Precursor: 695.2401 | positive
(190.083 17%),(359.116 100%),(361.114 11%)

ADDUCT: [2M+Na]+
NEUTRAL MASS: 336.1256
FORMULA: C15H20N4O3S
INSTRUMENT: Bruker timsTOF Pro 2
COLLISION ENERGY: 40 eV
CCS: 260.1
